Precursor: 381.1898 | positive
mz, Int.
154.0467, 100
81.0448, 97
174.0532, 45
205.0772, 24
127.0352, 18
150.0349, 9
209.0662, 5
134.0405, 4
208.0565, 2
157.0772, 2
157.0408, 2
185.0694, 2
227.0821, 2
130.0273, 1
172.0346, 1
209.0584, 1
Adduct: [M+H]+
Candidate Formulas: C19H23F3N4O (+0.3 ppm), C10H26F2N6O7 (-1.5 ppm), C17H28F3N2O2P (-4.0 ppm), C12H28F3N4O4P (+6.6 ppm); 71 CHNOPSFCl formulas within 10 ppm
Formula: C19H23F3N4O
Smiles: C1CC(NCc2cnn(C(C)(C)C)c2)C(=O)N1c1ccccc1C(F)(F)F
Name: 3-{[(1-tert-butyl-1H-pyrazol-4-yl)methyl]amino}-1-[2-(trifluoromethyl)phenyl]pyrrolidin-2-one
Instrument: Bruker timsTOF Pro 2
Collision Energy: 60 eV
Ccs: 181.9
